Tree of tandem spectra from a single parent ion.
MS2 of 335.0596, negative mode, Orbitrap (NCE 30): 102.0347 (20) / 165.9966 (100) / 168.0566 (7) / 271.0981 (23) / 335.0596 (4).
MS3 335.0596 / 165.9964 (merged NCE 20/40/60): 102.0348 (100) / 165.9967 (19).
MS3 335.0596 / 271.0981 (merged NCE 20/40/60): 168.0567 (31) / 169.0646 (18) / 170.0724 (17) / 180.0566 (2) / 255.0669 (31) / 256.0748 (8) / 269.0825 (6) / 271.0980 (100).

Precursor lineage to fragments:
C17H11N4O2S-, minus C10H7N3 gives C7H4NO2S-
Adduct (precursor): [M-H]-. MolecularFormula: C17H12N4O2S. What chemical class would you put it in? Benzenoids > Benzene and substituted derivatives > Sulfanilides. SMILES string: c1c(C#N)cccc1S(=O)(=O)Nc1ccc(C)c2c(C#N)c[nH]c12.
